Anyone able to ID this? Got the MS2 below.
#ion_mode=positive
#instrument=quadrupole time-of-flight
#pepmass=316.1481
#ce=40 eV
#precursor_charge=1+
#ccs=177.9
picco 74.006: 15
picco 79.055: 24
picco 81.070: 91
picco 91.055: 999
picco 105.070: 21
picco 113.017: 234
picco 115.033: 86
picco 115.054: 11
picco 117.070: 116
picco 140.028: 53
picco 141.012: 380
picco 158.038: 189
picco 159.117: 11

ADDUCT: [M+H]+
NEUTRAL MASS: 315.1405
PRECURSOR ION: C17H22N3OS+
FRAGMENTS: 158.038 C5H8N3OS+, 141.012 C5H5N2OS+, 117.070 C9H9+, 113.017 C4H5N2S+, 91.055 C7H7+
FORMULA: C17H21N3OS
RDBE: 9
GROUPS: amide, benzene ring
SMILES: Cc1nnc(CC(=O)NCC2(c3ccccc3)CCCC2)s1
